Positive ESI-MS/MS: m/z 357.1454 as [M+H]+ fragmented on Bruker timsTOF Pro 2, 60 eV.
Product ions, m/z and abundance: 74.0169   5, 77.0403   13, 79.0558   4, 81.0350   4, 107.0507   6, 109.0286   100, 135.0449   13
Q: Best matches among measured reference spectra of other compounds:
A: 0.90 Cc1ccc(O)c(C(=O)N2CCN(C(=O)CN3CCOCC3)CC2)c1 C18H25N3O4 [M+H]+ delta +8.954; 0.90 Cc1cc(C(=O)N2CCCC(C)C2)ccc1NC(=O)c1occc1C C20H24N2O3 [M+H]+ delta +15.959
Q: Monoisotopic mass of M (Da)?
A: 356.1372
Q: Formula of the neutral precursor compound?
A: C19H20N2O5
Q: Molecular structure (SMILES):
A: Cc1ccc(C(=O)N2CCN(C(=O)C3COc4ccccc4O3)CC2)o1
